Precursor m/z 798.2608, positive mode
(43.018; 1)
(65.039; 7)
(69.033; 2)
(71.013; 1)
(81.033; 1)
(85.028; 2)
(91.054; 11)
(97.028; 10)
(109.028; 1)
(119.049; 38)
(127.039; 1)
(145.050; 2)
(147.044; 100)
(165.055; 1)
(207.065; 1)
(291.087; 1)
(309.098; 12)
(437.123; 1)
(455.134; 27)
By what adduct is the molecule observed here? [M+NH4]+
What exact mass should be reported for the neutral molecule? 780.2265
Which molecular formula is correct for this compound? C39H40O17
What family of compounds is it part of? Hydroxycinnamic acids and derivatives
Detected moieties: ester, phenol, alcohol, glycoside, benzene ring
Which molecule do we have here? Myricadenin A
SMILES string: O=C(C=Cc1ccc(O)cc1)OCC1OC(OC2(CO)OC(CO)C(OC(=O)C=Cc3ccc(O)cc3)C2O)C(OC(=O)C=Cc2ccc(O)cc2)C(O)C1O
Which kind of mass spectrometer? Orbitrap ID-X, MSn scans merged into one pseudo-MS2
CE: merged NCE 15/20/40/60
